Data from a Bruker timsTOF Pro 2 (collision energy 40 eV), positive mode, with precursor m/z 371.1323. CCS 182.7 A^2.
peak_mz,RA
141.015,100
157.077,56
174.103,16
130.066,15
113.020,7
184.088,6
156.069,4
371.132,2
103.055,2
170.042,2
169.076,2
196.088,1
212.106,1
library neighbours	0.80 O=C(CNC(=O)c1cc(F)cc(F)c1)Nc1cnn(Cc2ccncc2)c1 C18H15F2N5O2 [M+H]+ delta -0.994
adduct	[M+H]+
candidate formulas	C19H16F2N4O2 (+2.4 ppm), C17H22O9 (-3.7 ppm), C11H21ClF2N8S (-4.4 ppm); 119 CHNOPSFCl formulas within 10 ppm
formula	C19H16F2N4O2
fragments	141.015 C7H3F2O+; 113.020 C6H3F2+
smiles	c1(F)ccc(C(=O)NCC(=O)NCc2ccccc2-n2ccnc2)cc1F
